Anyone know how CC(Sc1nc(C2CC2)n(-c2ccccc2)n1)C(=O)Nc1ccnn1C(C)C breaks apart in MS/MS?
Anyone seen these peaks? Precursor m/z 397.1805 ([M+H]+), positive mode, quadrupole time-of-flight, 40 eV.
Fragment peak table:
| m/z | I(rel) | Annotation |
| :-: | :-: | :-: |
| 84.056 | 4 | C3H6N3+ |
| 110.072 | 16 | C5H8N3+ |
| 126.103 | 2 | C6H12N3+ |
| 138.067 | 9 | C6H8N3O+ |
| 152.119 | 4 | C8H14N3+ |
| 170.039 | 8 | C6H8N3OS+ |
| 177.049 | 2 |  |
| 186.103 | 9 | C11H12N3+ |
| 210.103 | 4 |  |
| 218.076 | 9 | C11H12N3S+ |
| 244.091 | 100 | C13H14N3S+ |
| 272.086 | 34 | C14H14N3OS+ |
